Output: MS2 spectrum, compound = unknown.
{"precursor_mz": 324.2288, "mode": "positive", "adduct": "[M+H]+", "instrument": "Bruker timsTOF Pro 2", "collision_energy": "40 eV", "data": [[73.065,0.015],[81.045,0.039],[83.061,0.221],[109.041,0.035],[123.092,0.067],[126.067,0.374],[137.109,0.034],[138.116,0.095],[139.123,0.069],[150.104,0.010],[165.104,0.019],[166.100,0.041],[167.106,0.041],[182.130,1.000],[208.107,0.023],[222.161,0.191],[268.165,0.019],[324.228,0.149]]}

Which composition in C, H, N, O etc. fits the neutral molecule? C17H29N3O3. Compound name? methyl 3-[(3-tert-butyl-1-methyl-1H-pyrazol-5-yl)formamido]-2,2,3-trimethylbutanoate. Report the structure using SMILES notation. COC(=O)C(C)(C)C(C)(C)NC(=O)c1cc(C(C)(C)C)nn1C.
